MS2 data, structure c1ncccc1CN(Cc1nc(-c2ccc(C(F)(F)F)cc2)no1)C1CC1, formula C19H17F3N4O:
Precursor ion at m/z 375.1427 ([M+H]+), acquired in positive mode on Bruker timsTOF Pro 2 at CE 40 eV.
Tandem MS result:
92.050,999; 161.108,616; 94.066,67; 132.082,46; 130.066,32; 117.058,32; 199.049,25; 133.082,24; 120.081,22
CCS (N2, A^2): 185.2
